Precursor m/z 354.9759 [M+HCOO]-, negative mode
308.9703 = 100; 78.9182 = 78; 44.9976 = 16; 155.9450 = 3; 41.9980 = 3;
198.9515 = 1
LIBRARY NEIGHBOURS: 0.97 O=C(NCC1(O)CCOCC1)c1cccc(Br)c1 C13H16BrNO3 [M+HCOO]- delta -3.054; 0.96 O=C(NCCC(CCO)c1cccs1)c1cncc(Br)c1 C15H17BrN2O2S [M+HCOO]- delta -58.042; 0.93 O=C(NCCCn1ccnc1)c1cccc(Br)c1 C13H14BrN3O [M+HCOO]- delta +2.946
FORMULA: C12H11BrN2OS
FRAGMENTS: 308.9703 C12H10BrN2OS-, 155.9450 C5H3BrN-, 78.9182 Br-
GROUPS: amide, pyridine, thiophene, aryl bromide
SMILES: O=C(NCCc1cccs1)c1cncc(Br)c1
INSTRUMENT: Orbitrap ID-X
COLLISION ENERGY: NCE 15/20/60 merged
